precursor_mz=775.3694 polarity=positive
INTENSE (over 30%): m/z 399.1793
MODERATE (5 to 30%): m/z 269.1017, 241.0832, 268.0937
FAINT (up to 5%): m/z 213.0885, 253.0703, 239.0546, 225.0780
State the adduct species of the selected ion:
[2M+Na]+
Monoisotopic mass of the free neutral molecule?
376.1899
What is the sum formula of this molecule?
C22H24N4O2
Moieties:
amide, benzene ring, pyrazole
Predicted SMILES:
Cc1oc(-c2cnn(C)c2)nc1C(=O)N(C1CC1)C1CCCc2ccccc21
Instrument:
Bruker timsTOF Pro 2
Energy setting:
60 eV
CCS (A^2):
278.3
